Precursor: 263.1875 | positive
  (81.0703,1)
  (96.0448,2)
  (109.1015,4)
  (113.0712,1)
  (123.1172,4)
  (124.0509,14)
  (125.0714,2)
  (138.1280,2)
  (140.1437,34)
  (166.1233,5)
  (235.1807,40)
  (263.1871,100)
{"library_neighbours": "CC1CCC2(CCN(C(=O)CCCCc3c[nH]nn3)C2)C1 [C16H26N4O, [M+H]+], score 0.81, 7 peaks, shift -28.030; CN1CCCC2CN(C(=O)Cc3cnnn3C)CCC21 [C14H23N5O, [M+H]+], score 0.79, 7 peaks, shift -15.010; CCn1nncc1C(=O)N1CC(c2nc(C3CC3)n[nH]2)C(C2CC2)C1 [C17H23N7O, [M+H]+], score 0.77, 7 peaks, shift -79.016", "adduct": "[M+H]+", "formula": "C14H22N4O", "precursor_ion": "C14H23N4O+", "smiles": "CC1(C)CN(C(=O)CCc2c[nH]nn2)C2CCCC21", "instrument": "Bruker timsTOF Pro 2", "collision_energy": "20 eV"}
